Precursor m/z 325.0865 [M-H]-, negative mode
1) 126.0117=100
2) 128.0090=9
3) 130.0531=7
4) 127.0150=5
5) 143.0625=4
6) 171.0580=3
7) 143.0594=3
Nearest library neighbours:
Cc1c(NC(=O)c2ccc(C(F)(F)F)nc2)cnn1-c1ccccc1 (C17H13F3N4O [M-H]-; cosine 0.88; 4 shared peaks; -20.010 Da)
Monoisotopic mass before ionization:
326.0934
Formula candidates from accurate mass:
C17H15ClN4O (+1.0 ppm), C13H23ClO5S (-5.2 ppm), C10H20ClN4O4P (+8.3 ppm), C17H20ClFOS (+9.3 ppm), C10H19F4O5P (+9.7 ppm); 80 CHNOPSFCl formulas within 10 ppm
What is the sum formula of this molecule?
C17H15ClN4O
Any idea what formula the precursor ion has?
C17H14ClN4O-
Fragment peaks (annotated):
130.0531 C8H6N2-, 126.0117 C6H5ClN-
Single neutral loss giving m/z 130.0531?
C9H8ClN2O
Which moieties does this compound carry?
amide; aniline nitrogen; benzene ring; pyrazole; aryl chloride
Structural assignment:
O=C(CNc1ccccc1-n1cccn1)Nc1cccc(Cl)c1
Instrument:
Bruker timsTOF Pro 2
CE:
40 eV
Collision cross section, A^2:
177.4
